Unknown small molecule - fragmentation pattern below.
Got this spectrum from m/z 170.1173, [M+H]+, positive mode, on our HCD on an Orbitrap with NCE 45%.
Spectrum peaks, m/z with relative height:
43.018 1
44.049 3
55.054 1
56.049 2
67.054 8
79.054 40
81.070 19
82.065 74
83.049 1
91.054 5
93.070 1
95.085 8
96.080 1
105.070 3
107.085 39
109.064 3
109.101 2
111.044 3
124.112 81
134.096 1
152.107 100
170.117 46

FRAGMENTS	152.107 C9H14NO+; 124.112 C8H14N+; 107.085 C8H11+; 95.085 C7H11+; 82.065 C5H8N+; 81.070 C6H9+; 79.054 C6H7+; 67.054 C5H7+
NEUTRAL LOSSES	H2O (water) to 152.107, CH2O2 (formic acid (or H2O + CO)) to 124.112, C4H8O2 (C4H8O2) to 82.065
FORMULA	C9H15NO2
SMILES	C1C(C(=O)O)CCC2CCNC12
NAME	octahydro-1H-indole-6-carboxylic acid
